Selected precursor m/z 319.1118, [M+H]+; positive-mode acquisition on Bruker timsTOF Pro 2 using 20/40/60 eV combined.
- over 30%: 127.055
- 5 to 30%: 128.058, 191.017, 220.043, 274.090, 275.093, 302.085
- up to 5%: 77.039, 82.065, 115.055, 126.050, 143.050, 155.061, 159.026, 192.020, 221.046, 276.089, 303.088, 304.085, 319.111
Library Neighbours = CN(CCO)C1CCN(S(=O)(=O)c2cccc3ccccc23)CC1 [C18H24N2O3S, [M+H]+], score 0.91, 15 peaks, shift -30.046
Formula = C16H18N2O3S
Fragments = 302.085 C16H16NO3S+, 274.090 C15H16NO2S+, 220.043 C11H10NO2S+, 191.017 C10H7O2S+, 127.055 C10H7+
Smiles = NC(=O)C1CCN(S(=O)(=O)c2cccc3ccccc23)CC1
